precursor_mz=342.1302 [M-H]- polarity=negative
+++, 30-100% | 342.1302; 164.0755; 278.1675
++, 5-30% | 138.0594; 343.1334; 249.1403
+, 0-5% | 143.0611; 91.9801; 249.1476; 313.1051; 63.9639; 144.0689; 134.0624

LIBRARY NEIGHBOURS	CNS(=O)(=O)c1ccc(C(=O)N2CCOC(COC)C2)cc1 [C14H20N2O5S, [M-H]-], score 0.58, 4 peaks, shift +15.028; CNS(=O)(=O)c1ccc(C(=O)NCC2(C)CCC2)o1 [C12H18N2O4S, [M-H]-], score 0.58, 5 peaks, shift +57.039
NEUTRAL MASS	343.1366
FORMULA	C15H22FN3O3S
FRAGMENTS	249.1403 C14H18FN2O-, 91.9801 CH2NO2S-
SMILES	CNS(=O)(=O)c1ccc(N2CCC3OCCN(C)C3C2)c(F)c1
INSTRUMENT	Bruker timsTOF Pro 2
COLLISION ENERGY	40 eV
CCS	188.1
